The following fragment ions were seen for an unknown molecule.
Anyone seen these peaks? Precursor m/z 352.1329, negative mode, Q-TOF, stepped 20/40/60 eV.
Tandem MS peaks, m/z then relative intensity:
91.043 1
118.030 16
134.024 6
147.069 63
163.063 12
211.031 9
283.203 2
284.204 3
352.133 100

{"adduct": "[M-H]-", "formula": "C16H23N3O4S", "smiles": "CCC(=O)Nc1ccc(S(=O)(=O)N2CCN(C)C(=O)C2(C)C)cc1"}
